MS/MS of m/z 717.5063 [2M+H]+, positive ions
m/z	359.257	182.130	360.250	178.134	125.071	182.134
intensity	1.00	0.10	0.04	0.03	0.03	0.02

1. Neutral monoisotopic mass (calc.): 358.2481
2. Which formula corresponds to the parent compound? C19H30N6O
3. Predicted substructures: secondary amine; tertiary amine; morpholine; imidazole; pyrazole
4. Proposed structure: CN1CCOC(CNCc2ccnn2C2CCCC2)C1c1cncn1C
5. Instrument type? Bruker timsTOF Pro 2
6. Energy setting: 40 eV
7. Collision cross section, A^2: 264.3
